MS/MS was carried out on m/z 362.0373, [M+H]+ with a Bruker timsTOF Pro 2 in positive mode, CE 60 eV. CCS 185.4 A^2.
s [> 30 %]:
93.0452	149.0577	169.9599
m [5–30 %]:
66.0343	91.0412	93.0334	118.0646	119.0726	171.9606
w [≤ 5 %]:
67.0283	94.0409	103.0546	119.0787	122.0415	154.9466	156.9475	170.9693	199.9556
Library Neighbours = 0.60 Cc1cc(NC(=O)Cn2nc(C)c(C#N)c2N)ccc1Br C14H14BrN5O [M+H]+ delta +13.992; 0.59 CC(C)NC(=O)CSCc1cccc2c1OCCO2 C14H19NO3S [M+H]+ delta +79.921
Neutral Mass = 361.0287
Formula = C13H12BrN7O
Smiles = O=C(CCNc1ccc2nnnn2n1)Nc1ccc(Br)cc1
